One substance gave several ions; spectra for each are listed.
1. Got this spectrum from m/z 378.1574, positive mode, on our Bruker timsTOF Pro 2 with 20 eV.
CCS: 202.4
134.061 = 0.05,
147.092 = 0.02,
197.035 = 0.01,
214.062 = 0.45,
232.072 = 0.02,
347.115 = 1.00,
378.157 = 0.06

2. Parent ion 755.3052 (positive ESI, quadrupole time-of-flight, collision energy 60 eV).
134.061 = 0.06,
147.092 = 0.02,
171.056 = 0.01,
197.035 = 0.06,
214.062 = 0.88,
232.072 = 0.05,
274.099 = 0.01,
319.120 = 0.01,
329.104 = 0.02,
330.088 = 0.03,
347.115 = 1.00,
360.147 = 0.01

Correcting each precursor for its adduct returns 377.1501 from 378.1574 as [M+H]+; 377.1490 from 755.3052 as [2M+H]+.
Neutral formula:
C20H19N5O3
What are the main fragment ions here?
from the [2M+H]+ precursor, 347.115 C19H15N4O3+; 214.062 C11H8N3O2+; 197.035 C11H5N2O2+; 134.061 C8H8NO+
Identify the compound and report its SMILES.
CNC(=O)c1ccc(C)c(NC(=O)c2cc(C(N)=O)n(-c3ccccc3)n2)c1
What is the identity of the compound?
N3-[2-methyl-5-(methylcarbamoyl)phenyl]-1-phenyl-1H-pyrazole-3,5-dicarboxamide
